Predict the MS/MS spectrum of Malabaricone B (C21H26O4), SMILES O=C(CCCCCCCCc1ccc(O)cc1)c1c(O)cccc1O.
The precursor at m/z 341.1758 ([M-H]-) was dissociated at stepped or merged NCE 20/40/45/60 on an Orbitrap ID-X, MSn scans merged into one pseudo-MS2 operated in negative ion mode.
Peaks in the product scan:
S, > 30 %	41.003,65.040,109.030,231.139,249.149,341.176
M, 5–30 %	67.019,106.043,132.058,229.160,273.150
W, ≤ 5 %	91.019
